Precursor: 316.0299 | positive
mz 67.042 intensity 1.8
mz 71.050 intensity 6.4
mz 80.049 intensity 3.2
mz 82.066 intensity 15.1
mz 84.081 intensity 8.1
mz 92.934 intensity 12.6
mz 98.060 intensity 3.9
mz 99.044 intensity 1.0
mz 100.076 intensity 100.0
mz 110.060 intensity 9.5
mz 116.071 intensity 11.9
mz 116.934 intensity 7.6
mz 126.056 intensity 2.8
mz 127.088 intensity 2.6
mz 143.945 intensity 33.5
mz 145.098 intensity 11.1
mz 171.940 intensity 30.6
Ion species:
[M+H]+
Formula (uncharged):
C11H14BrN3O3
Main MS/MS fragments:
171.940 C5H3BrNO+; 145.098 C6H13N2O2+; 143.945 C4H3BrN+; 116.071 C5H10NO2+; 110.060 C6H8NO+; 100.076 C5H10NO+; 84.081 C5H10N+; 82.066 C5H8N+
Identify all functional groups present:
amide; alcohol; piperidine; aryl bromide
Structure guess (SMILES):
NC(=O)C1(O)CCCN(C(=O)c2cc(Br)c[nH]2)C1
Best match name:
1-(4-bromo-1H-pyrrole-2-carbonyl)-3-hydroxypiperidine-3-carboxamide
Which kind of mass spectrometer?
Bruker timsTOF Pro 2
Collision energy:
60 eV
CCS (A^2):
160.8
